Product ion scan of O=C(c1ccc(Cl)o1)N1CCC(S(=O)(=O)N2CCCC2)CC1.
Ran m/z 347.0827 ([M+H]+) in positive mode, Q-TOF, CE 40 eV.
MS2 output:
128.9745:100[C5H2ClO2+] 158.0010:8[C6H5ClNO2+] 212.0480:5[C10H11ClNO2+]
CCS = 176.0
